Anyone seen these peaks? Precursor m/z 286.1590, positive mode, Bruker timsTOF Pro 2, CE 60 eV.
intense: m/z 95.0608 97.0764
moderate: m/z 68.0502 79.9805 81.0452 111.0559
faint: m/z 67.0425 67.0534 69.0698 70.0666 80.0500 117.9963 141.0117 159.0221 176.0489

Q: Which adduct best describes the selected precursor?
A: [M+H]+
Q: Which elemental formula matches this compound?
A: C13H23N3O2S
Q: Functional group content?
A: sulfonamide, pyrazole
Q: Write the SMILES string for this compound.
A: Cc1nn(C)cc1S(=O)(=O)NCC1CCCCCC1
Q: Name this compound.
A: N-(cycloheptylmethyl)-1,3-dimethyl-1H-pyrazole-4-sulfonamide
